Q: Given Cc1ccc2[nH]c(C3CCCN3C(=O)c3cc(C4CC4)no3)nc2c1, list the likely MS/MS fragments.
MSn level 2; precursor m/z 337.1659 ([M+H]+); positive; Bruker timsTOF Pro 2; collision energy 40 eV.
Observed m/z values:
DOMINANT (>30%): 185.1080 [C12H13N2+] | INTERMEDIATE (5-30%): 170.0844 [C11H10N2+] 172.1000 [C11H12N2+] 136.0398 [C7H6NO2+] | MINOR (<5%): 133.0766 [C8H9N2+] 183.0923 [C12H11N2+] 108.0451 [C6H6NO+] 205.0976 [C11H13N2O2+]
CCS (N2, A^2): 188.8
